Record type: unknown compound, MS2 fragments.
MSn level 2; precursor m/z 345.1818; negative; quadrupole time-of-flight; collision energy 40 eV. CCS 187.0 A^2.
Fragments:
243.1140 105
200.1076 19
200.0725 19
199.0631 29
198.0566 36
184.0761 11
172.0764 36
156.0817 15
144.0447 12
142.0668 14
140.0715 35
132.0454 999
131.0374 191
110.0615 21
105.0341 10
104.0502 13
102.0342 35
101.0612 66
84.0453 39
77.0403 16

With [M-H]- as the ion type, we get M = 345.1818 + 1.0073 = 346.1891.
With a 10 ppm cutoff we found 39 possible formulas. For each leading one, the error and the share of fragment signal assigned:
C19H26N2O4 -0.5 ppm, 97%
C12H23FN8O3 +3.9 ppm, 93%
C15H22N8O2 +7.2 ppm, 98%
Although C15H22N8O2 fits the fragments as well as C19H26N2O4 does, the formula is C19H26N2O4 (-0.5 ppm, RDBE 8).
Identify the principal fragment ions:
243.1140 C14H15N2O2-, loss of C5H10O2
132.0454 C8H6NO-, loss of C11H19NO3
131.0374 C8H5NO-, loss of C11H20NO3
101.0612 C5H9O2-, loss of C14H16N2O2
84.0453 C4H6NO-, loss of C15H19NO3
Substructure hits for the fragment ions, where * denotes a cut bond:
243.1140 *Cc1ccccc1C(=O)NC1CCC(=O)NC1C
132.0454 *Cc1ccccc1C(=O)N*
131.0374 *Cc1ccccc1C(=O)N*
101.0612 *OC1CCOCC1
Answer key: N-(2-methyl-6-oxopiperidin-3-yl)-2-[(oxan-4-yloxy)methyl]benzamide (C19H26N2O4); SMILES c1cccc(C(=O)NC2CCC(=O)NC2C)c1COC1CCOCC1
